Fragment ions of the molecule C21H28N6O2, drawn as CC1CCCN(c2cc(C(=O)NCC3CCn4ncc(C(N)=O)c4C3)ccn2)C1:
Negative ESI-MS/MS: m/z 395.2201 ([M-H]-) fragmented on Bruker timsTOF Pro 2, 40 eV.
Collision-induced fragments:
#peak_mz,Height,ion
133.078,7,C8H9N2-
148.086,3,
156.056,3,C9H6N3-
162.067,8,C8H8N3O-
175.126,13,C11H15N2-
176.083,100,C9H10N3O-
218.129,31,
352.212,14,
377.213,5,C21H25N6O-
378.212,3,
395.219,26,C21H27N6O2-
CCS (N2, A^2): 199.5
